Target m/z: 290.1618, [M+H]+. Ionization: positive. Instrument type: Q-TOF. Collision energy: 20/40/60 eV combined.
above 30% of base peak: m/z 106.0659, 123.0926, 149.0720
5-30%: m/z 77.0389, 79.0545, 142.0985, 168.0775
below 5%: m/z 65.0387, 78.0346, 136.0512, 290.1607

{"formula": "C14H19N5O2", "smiles": "COCCn1cc(NC(=O)NCc2ncccc2C)cn1", "name": "3-[1-(2-methoxyethyl)-1H-pyrazol-4-yl]-1-[(3-methylpyridin-2-yl)methyl]urea"}
